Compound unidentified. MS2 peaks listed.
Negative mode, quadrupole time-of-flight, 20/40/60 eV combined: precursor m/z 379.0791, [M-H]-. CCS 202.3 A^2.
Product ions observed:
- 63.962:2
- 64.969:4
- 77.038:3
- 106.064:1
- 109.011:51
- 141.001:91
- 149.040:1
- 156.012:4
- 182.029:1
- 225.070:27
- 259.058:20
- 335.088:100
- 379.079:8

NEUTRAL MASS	380.0864
PRECURSOR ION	C17H19N2O4S2-
FRAGMENTS	335.088 C16H19N2O2S2-; 259.058 C10H15N2O2S2-; 225.070 C10H13N2O2S-; 156.012 C6H6NO2S-; 141.001 C6H5O2S-; 109.011 C6H5S-; 64.969 HO2S-
NEUTRAL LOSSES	CO2 (carbon dioxide) to 335.088
FORMULA	C17H20N2O4S2
RDBE	9
GROUPS	carboxylic acid, tertiary amine, sulfonamide, benzene ring, piperazine, thiophene
SMILES	Cc1sc(C(=O)O)cc1CN1CCN(S(=O)(=O)c2ccccc2)CC1
